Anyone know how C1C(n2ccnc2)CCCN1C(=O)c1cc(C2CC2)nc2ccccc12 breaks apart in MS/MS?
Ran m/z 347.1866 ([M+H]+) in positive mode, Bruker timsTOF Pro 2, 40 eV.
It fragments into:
167.0734   13 C12H9N+; 168.0811   96 C12H10N+; 196.0764   100 C13H10NO+;
279.1489   11 C18H19N2O+
CCS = 190.1
